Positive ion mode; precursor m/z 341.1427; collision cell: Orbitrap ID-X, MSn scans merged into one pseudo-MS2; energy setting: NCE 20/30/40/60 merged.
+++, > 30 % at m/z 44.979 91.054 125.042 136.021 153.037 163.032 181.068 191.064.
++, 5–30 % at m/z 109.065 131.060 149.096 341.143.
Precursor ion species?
[M+H]+
Which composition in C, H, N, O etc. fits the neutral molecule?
C18H20N4OS
Key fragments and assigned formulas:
181.068 C10H13OS+, 149.096 C10H13O+, 109.065 C7H9O+, 91.054 C7H7+, 44.979 CHS+
Can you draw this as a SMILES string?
c1(C)cc(OCCSc2nnnn2-c2ccc(C)cc2)ccc1C
